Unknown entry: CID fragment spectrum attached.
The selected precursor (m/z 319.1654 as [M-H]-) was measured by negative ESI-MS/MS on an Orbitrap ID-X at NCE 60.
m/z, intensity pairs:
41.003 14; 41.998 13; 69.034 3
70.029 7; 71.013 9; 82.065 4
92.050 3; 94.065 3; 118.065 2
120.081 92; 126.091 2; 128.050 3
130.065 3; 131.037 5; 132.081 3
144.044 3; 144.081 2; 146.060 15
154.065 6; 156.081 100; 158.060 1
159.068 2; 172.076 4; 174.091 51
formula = C17H24N2O4
smiles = CCc1ccccc1NC(=O)CC(NCC1CCCO1)C(=O)O
name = 4-(2-ethylanilino)-4-oxo-2-(oxolan-2-ylmethylamino)butanoic acid
